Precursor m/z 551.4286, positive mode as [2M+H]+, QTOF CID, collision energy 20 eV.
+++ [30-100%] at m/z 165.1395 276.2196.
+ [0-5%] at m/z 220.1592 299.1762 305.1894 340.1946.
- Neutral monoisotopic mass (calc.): 275.2110
- Interpreted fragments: 276.2196 C15H26N5+, 165.1395 C10H17N2+
- What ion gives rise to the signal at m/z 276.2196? C15H26N5+
- Neutral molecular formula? C15H25N5
- Connectivity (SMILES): Cc1n[nH]cc1CNCc1c(C)nn(C(C)(C)C)c1C
